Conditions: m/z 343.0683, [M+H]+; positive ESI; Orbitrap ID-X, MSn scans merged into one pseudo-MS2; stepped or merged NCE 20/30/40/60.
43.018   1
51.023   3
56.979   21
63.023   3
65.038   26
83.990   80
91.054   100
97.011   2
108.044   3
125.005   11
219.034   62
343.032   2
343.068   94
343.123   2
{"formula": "C16H14N4OS2", "smiles": "Cc1occc1-c1nn2c(CSCc3ccccc3)nnc2s1"}
